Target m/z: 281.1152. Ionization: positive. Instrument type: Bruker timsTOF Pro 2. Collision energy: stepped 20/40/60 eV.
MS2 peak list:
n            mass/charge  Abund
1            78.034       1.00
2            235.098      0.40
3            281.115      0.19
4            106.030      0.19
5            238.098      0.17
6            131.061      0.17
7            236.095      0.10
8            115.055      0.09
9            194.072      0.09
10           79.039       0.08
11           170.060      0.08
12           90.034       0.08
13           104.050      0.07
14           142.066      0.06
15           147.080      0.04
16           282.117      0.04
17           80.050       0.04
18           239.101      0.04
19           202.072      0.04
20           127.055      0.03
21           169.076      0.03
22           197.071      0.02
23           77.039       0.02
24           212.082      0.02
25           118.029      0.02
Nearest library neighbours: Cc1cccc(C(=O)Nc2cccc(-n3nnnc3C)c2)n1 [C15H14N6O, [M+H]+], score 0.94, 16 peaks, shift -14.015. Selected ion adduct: [M+H]+. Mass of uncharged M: 280.1073. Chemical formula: C14H12N6O. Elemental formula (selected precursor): C14H13N6O+. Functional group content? amide; benzene ring; pyridine. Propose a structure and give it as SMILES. Cc1nnnn1-c1cccc(NC(=O)c2ccccn2)c1.
